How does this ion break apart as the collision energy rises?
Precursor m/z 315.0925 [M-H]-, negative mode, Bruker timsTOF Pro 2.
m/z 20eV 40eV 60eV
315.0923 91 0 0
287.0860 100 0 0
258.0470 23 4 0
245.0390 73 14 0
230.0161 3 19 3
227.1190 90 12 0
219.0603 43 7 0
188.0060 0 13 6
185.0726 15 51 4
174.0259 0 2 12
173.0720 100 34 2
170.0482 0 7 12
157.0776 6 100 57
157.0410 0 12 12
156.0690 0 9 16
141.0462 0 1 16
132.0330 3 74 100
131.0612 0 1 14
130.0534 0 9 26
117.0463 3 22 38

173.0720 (C10H9N2O-) dominates at low energy and 132.0330 (C7H4N2O-) at high energy.
FRAGMENTS: 287.0860 C15H15N2O2S-; 258.0470 C13H10N2O2S-; 188.0060 C9H4N2OS-; 185.0726 C11H9N2O-; 173.0720 C10H9N2O-; 170.0482 C10H6N2O-; 157.0776 C10H9N2-; 157.0410 C9H5N2O-
FORMULA: C15H16N4O2S
SMILES: CCc1nnsc1C(=O)N1CC(C)C(=O)Nc2ccccc21
NAME: 5-(4-ethyl-1,2,3-thiadiazole-5-carbonyl)-3-methyl-2,3,4,5-tetrahydro-1H-1,5-benzodiazepin-2-one
